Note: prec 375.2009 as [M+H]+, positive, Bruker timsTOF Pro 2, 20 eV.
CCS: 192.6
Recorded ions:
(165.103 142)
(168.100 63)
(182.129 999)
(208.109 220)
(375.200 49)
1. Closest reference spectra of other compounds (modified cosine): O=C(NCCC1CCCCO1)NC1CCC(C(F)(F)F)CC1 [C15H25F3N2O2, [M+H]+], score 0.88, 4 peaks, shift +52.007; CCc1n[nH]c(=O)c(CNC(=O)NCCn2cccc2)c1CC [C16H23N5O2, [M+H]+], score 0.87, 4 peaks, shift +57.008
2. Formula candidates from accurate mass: C17H25F3N4O2 (+1.8 ppm), C17H28F2N4OS (-4.2 ppm), C10H22F4N10O (+5.9 ppm), C16H31N4O2PS (+8.3 ppm), C16H33Cl2FN2O2 (+8.9 ppm); 66 CHNOPSFCl formulas within 10 ppm
3. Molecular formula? C17H25F3N4O2
4. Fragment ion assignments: 208.109 C10H14N3O2+, 168.100 C7H13F3N+
5. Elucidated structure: CCc1n[nH]c(=O)c(CNC(=O)NC2CCC(C(F)(F)F)CC2)c1CC
